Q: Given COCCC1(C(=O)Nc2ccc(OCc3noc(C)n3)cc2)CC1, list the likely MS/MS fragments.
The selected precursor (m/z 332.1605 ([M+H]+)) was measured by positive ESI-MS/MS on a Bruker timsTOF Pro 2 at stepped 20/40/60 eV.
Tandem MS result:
+++ (over 30%) | 300.1351 [C16H18N3O3+], 127.0761 [C7H11O2+], 85.0655 [C5H9O+]
++ (5 to 30%) | 203.0938 [C12H13NO2+], 95.0499 [C6H7O+], 332.1608 [C17H22N3O4+], 204.1015
CCS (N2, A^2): 187.2
